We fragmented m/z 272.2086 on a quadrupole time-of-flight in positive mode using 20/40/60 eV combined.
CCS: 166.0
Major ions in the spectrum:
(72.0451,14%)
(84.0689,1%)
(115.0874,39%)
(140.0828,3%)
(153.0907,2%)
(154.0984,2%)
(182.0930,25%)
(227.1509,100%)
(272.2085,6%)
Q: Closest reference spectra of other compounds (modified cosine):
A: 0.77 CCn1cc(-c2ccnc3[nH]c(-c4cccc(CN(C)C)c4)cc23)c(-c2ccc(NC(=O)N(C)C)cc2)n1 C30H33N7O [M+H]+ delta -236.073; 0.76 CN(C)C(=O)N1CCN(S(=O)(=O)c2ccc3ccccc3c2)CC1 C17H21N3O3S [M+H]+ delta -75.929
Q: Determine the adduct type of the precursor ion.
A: [M+H]+
Q: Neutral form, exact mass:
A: 271.2008
Q: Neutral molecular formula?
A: C12H25N5O2
Q: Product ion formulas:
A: 227.1509 C10H19N4O2+; 182.0930 C8H12N3O2+; 115.0874 C5H11N2O+; 72.0451 C3H6NO+
Q: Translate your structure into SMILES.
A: CN(C)C(=O)NCCN1CCN(C(=O)N(C)C)CC1
Q: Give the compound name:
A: 4-{2-[(dimethylcarbamoyl)amino]ethyl}-N,N-dimethylpiperazine-1-carboxamide
